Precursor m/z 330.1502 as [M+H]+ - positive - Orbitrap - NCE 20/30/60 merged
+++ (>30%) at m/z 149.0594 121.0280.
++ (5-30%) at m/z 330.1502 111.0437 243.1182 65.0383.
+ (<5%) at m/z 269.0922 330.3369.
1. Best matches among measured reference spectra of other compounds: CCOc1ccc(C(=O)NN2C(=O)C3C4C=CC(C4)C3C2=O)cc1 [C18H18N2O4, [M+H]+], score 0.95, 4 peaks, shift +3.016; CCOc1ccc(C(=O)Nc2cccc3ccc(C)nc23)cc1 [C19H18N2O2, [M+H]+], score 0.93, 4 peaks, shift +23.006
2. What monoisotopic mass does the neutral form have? 329.1427
3. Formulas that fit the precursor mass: C11H22ClF2N5O2 (-0.3 ppm), C19H20FNO3 (+0.6 ppm), C13H21FN5O2P (+3.7 ppm); 24 CHNOPSFCl formulas within 5 ppm
4. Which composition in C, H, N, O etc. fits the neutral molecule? C19H20FNO3
5. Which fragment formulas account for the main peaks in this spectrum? 149.0594 C9H9O2+; 121.0280 C7H5O2+; 65.0383 C5H5+
6. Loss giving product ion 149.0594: C10H12FNO
7. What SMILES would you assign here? CCOc1ccc(C(=O)N2CCOC(c3cccc(F)c3)C2)cc1
